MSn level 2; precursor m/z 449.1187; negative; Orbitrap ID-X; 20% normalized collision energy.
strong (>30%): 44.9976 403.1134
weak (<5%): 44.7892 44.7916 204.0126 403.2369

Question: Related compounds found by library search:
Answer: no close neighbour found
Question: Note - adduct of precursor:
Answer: [M+HCOO]-
Question: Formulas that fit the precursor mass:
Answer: C20H21FN2O4S (-0.3 ppm), C13H18F2N8O3S (+3.5 ppm), C16H28F3O2PS2 (-3.8 ppm); 98 CHNOPSFCl formulas within 5 ppm
Question: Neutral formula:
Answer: C20H21FN2O4S
Question: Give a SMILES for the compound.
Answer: COc1ccc(F)cc1S(=O)(=O)N1CC2CC(NC(=O)c3ccccc3)C1C2
